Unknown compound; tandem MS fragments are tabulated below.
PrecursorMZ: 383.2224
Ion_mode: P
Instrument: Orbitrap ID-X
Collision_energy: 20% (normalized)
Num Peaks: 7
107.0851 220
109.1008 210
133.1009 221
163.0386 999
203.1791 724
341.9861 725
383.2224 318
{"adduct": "[M+H-H2O]+", "formula": "C24H32O5", "np_class": "Shikimates and Phenylpropanoids / Coumarins / Simple coumarins", "smiles": "CC1(O)CCC2C(C)(C)C(O)CCC2(C)C1COc1ccc2ccc(=O)oc2c1", "name": "7-[(2,6-dihydroxy-2,5,5,8a-tetramethyl-3,4,4a,6,7,8-hexahydro-1H-naphthalen-1-yl)methoxy]chromen-2-one"}
